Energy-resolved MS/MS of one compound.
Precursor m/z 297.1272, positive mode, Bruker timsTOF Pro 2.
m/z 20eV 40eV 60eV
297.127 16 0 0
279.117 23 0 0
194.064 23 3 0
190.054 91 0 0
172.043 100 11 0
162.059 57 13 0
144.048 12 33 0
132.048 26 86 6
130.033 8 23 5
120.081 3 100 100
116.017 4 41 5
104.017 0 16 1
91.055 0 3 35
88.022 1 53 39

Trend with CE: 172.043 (C7H10NO2S+) dominant early, 120.081 (C8H10N+) dominant late.
Q: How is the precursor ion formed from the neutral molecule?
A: [M+H]+
Q: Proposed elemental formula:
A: C14H20N2O3S
Q: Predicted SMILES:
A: Cc1ccc(NC(=O)CSCC(=O)NCCCO)cc1
Q: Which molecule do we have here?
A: N-(3-hydroxypropyl)-2-({[(4-methylphenyl)carbamoyl]methyl}sulfanyl)acetamide
